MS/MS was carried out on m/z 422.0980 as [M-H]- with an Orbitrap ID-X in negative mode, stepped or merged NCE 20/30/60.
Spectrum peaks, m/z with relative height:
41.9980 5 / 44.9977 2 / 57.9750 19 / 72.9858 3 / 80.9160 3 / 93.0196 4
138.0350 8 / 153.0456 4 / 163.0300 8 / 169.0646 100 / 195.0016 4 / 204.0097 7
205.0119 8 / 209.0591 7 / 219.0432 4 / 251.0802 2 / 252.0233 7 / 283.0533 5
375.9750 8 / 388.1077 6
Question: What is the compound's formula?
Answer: C22H18FN3O3S
Question: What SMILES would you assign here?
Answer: O=C(COc1ccccc1-c1ccccc1)NNC(=S)NC(=O)c1ccc(F)cc1
